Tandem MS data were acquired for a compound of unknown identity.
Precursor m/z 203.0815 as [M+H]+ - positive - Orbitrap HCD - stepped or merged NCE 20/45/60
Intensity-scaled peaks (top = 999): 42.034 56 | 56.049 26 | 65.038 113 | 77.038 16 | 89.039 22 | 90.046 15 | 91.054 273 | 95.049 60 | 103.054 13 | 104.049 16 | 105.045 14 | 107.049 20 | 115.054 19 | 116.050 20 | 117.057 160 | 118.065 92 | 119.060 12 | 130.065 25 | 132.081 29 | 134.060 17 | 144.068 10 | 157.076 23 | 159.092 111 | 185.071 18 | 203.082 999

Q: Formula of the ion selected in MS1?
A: C11H11N2O2+
Q: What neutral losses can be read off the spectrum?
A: CO2 (carbon dioxide) to 159.092
Q: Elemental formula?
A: C11H10N2O2
Q: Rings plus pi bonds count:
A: 8
Q: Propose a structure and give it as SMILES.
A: Cc1ccn(-c2ccc(C(=O)O)cc2)n1
Q: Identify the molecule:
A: 4-(3-methyl-1H-pyrazol-1-yl)benzoic acid
